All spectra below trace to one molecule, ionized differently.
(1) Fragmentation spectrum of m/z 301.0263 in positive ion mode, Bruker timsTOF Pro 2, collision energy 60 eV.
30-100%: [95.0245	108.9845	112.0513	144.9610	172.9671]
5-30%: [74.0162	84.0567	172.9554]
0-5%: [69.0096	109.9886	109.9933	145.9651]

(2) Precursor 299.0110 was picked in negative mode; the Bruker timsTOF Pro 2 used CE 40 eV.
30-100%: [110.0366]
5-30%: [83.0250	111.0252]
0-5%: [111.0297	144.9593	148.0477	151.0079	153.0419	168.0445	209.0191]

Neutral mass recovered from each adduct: 300.0190 from 301.0263 as [M+H]+, 300.0183 from 299.0110 as [M-H]-.
FORMULA	C11H10Cl2N4O2
FRAGMENTS	from the [M-H]- precursor, 110.0366 C4H4N3O-; 83.0250 C3H3N2O-
SMILES	Nc1nnc(CCNC(=O)c2cc(Cl)ccc2Cl)o1
